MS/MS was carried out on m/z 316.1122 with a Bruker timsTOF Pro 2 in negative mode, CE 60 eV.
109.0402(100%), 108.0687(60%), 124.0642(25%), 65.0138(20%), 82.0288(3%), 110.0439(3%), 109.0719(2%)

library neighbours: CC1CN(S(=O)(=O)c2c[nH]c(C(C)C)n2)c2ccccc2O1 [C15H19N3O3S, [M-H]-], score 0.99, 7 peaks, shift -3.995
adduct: [M-H]-
formula: C16H19N3O2S
fragments: 108.0687 C6H8N2-; 65.0138 C3HN2-
rdbe: 9
smiles: CC(C)c1nc(S(=O)(=O)N2CC3(CC3)c3ccccc32)c[nH]1
